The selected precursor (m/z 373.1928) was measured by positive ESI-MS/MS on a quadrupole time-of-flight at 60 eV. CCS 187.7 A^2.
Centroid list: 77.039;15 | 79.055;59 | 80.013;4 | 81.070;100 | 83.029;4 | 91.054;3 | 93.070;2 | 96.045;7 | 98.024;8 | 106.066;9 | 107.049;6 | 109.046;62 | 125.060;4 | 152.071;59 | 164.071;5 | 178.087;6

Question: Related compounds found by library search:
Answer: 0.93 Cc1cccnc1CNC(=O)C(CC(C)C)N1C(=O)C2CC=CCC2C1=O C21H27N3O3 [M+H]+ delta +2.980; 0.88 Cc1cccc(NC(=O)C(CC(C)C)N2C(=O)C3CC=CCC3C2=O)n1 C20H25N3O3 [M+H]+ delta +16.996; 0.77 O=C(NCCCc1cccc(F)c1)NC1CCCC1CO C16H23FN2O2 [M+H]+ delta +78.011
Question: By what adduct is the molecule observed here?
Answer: [M+H]+
Question: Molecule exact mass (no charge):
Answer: 372.1849
Question: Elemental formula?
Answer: C21H25FN2O3
Question: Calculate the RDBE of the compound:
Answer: 10
Question: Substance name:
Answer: 2-(1,3-dioxo-2,3,3a,4,7,7a-hexahydro-1H-isoindol-2-yl)-N-[(2-fluorophenyl)methyl]-4-methylpentanamide
Question: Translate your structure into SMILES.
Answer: CC(C)CC(C(=O)NCc1ccccc1F)N1C(=O)C2CC=CCC2C1=O
